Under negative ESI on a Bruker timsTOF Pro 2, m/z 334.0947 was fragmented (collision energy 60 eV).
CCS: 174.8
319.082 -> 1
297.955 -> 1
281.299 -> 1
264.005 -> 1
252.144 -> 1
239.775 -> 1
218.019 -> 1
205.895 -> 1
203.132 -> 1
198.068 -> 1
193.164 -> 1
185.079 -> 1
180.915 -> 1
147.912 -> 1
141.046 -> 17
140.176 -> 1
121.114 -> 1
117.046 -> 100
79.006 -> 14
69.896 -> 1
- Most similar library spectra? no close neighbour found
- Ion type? [M+Cl]-
- What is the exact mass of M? 299.1245
- Best-fit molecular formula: C14H16F3N3O
- Key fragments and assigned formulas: 117.046 C7H5N2-
- What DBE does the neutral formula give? 7
- Name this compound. N-[3-(1H-1,3-benzodiazol-1-yl)propyl]-4,4,4-trifluorobutanamide
- Identify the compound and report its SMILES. O=C(CCC(F)(F)F)NCCCn1cnc2ccccc21
